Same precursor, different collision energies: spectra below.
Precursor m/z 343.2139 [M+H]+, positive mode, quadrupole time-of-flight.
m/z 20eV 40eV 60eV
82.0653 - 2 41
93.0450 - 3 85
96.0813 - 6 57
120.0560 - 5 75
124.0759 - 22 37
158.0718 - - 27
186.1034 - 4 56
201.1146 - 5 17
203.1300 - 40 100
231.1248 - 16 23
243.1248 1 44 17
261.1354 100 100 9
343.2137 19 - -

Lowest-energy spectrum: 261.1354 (C13H17N4O2+) on top. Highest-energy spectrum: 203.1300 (C11H15N4+) on top.
Question: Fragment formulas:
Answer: 261.1354 C13H17N4O2+, 243.1248 C13H15N4O+, 231.1248 C12H15N4O+, 203.1300 C11H15N4+, 201.1146 C11H13N4+, 186.1034 C11H12N3+, 158.0718 C9H8N3+, 124.0759 C7H10NO+
Question: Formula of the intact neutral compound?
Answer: C19H26N4O2
Question: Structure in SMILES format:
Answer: O=C(COC1CCCCC1)N1CCC(c2nnc3ccccn23)CC1
Question: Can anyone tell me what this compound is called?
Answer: 2-(cyclohexyloxy)-1-(4-{[1,2,4]triazolo[4,3-a]pyridin-3-yl}piperidin-1-yl)ethan-1-one
